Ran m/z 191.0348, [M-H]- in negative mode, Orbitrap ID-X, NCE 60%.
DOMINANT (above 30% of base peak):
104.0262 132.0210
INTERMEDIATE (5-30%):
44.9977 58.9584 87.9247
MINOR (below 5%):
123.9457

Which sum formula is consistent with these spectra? C10H8O4
Fragment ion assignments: 104.0262 C7H4O-; 44.9977 CHO2-
Proper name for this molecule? 7-Methoxybenzofuran-2-carboxylic acid
Tentative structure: COc1cccc2cc(C(=O)O)oc12
